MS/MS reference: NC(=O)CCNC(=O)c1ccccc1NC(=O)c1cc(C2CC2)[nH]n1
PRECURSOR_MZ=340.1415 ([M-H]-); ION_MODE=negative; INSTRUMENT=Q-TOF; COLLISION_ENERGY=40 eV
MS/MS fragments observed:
107.061, 3% C6H7N2- | 117.046, 6% C7H5N2- | 132.057, 6% C7H6N3- | 135.056, 4% C7H7N2O- | 150.067, 4% C7H8N3O- | 161.036, 12% C8H5N2O2- | 251.094, 100% C14H11N4O-
CCS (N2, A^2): 182.7
